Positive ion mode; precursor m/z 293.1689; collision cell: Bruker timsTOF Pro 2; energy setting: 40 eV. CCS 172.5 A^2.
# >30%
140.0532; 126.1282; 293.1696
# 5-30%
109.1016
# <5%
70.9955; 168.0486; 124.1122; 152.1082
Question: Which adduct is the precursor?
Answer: [M+H]+
Question: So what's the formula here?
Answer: C16H24N2OS
Question: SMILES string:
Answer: CC(C)c1nc(CC(=O)N2CC3CCCC(C3)C2)cs1
